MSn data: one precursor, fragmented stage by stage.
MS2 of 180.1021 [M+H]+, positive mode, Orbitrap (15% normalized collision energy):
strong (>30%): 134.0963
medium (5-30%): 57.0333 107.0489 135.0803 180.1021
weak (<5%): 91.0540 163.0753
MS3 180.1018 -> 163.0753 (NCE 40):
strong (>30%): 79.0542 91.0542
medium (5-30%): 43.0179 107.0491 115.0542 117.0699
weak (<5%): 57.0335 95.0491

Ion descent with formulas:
C10H14NO2+ -(H3N)-> C10H11O2+
FORMULA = C10H13NO2
SMILES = c1ccccc1C(C)C(N)C(=O)O
